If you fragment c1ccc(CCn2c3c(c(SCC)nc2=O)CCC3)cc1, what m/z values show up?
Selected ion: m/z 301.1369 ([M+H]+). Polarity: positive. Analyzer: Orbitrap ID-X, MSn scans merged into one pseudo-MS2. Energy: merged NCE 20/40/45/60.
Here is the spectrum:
51.0229:30 65.0385:10 77.0385:29[C6H5+] 79.0541:22[C6H7+] 95.0490:19 103.0541:21[C8H7+] 105.0697:100[C8H9+] 126.0371:25 152.0163:15[C7H6NOS+] 169.0430:70[C7H9N2OS+] 197.0742:52[C9H13N2OS+] 301.1367:19[C17H21N2OS+]
